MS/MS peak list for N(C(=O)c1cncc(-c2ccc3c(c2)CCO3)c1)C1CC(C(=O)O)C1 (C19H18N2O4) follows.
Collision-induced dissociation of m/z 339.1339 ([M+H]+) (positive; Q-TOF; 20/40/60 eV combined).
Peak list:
339.1356 (100)
267.1139 (31)
196.0768 (24)
197.0838 (18)
224.0759 (11)
167.0736 (5)
168.0811 (4)
252.0898 (4)
226.0872 (4)
240.1032 (3)
241.0997 (3)
242.0822 (2)
Ion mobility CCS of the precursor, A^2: 188.1
